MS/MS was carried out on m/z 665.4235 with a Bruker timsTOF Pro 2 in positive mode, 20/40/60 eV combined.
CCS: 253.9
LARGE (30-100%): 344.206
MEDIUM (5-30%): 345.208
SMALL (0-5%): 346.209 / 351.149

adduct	[2M+Na]+
formula	C16H27N5O2
precursor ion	C32H54N10NaO4+
fragments	344.206 C16H27N5NaO2+
rdbe	6
